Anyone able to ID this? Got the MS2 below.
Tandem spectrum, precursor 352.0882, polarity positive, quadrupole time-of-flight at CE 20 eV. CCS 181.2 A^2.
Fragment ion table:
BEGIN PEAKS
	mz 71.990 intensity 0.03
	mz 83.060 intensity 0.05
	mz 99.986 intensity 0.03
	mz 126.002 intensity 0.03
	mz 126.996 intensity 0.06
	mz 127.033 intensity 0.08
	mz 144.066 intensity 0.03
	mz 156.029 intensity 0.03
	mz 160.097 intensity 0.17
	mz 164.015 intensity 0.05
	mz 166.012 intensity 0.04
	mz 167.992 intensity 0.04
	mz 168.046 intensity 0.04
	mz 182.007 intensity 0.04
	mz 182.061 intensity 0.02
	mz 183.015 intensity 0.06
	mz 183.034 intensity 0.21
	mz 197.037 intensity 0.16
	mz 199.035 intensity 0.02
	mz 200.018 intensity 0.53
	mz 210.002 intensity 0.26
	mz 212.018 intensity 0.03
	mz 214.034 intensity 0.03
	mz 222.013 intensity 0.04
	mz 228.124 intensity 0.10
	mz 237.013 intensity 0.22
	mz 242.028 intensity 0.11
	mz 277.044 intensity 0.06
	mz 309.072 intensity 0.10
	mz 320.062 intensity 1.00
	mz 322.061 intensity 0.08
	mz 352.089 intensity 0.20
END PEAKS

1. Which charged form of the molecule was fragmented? [M+H]+
2. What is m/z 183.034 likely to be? C6H7N4OS+
3. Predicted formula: C14H14FN5O3S
4. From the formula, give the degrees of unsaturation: 10
5. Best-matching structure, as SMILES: COC(=O)c1cc(NC(=O)CSc2nnnn2C2CC2)ccc1F
6. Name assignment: methyl 5-{2-[(1-cyclopropyl-1H-1,2,3,4-tetrazol-5-yl)sulfanyl]acetamido}-2-fluorobenzoate
